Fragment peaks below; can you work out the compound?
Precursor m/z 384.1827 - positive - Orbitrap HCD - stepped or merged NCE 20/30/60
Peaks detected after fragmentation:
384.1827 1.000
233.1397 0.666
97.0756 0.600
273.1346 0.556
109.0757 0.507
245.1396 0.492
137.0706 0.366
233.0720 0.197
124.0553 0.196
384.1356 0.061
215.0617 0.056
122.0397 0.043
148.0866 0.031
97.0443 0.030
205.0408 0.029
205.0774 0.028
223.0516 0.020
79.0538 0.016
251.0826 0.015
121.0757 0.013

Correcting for [M+H]+, the parent compound comes out at 384.1827 - 1.0073 = 383.1754 Da.
Of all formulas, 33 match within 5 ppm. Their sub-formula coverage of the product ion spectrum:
C20H22FN5O2 -0.9 ppm, 99%
C11H24F2N9O2P -1.1 ppm, 99%
C15H23ClFN9 +1.4 ppm, 90%
C15H25N7O3S +3.8 ppm, 99%
C17H23F2N5O3 -3.8 ppm, 99%
Fragment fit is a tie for C20H22FN5O2 and C15H25N7O3S. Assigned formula C20H22FN5O2 (-0.9 ppm, RDBE 12).
Main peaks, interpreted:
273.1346 C14H17N4O2+, loss of C6H6FN
245.1396 C13H17N4O+, loss of C7H6FNO
233.1397 C12H17N4O+, loss of C8H6FNO
148.0866 C8H10N3+, loss of C12H13FN2O2
137.0706 C7H9N2O+, loss of C13H14FN3O
124.0553 C7H7FN+, loss of C13H16N4O2
122.0397 C7H5FN+, loss of C13H18N4O2
109.0757 C6H9N2+, loss of C14H14FN3O2
97.0756 C5H9N2+, loss of C15H14FN3O2
Fragment-to-structure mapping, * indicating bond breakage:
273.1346 *C(=O)Cn1c(-n2nc(C)cc2C)nc(CCC)cc1=O
245.1396 *Cn1c(-n2nc(C)cc2C)nc(CCC)cc1=O
233.1397 *n1c(-n2nc(C)cc2C)nc(CCC)cc1=O
137.0706 *c1nc(CCC)cc(=O)n1*
The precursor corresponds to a C20H22FN5O2 species with structure C(=O)(Cn1c(-n2nc(C)cc2C)nc(CCC)cc1=O)Nc1cccc(F)c1.
